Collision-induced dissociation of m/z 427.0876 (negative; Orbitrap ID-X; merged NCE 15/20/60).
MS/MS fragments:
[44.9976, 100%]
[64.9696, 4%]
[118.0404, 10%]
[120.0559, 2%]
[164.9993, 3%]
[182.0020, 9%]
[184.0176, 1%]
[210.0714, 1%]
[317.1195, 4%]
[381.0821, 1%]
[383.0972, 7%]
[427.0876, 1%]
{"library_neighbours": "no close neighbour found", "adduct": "[M+HCOO]-", "formula": "C19H15FN4O2S", "fragments": "383.0972 C19H16FN4O2S-; 64.9696 HO2S-", "smiles": "O=S(=O)(c1ccc2nncn2c1)N(Cc1ccccc1)c1cccc(F)c1", "name": "N-BENZYL-N-(3-FLUOROPHENYL)-[1,2,4]TRIAZOLO[4,3-A]PYRIDINE-6-SULFONAMIDE"}
